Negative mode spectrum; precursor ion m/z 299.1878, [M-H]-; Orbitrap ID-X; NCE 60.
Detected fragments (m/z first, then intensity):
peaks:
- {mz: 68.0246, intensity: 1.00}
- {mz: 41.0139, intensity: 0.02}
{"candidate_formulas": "C17H24N4O (+0.2 ppm), C17H32S2 (+1.8 ppm), C14H25FN4O2 (-3.6 ppm), C12H24F4N4 (+4.6 ppm); 6 CHNOPSFCl formulas within 5 ppm", "formula": "C17H24N4O", "smiles": "CCCc1ccc(C(=O)NC(Cn2ccnn2)C(C)C)cc1"}
